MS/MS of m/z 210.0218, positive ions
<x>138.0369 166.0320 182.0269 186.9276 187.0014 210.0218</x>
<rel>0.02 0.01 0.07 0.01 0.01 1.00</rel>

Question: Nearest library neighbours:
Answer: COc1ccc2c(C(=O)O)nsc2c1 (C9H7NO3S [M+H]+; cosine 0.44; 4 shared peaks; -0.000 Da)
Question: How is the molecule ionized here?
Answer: [M+H]+
Question: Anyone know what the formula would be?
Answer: C9H7NO3S
Question: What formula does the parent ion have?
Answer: C9H8NO3S+
Question: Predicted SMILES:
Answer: Cc1sc(-c2ccco2)nc1C(=O)O
Question: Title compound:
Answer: 2-(furan-2-yl)-5-methyl-1,3-thiazole-4-carboxylic acid
Question: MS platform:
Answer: Orbitrap ID-X
Question: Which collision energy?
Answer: NCE 20%
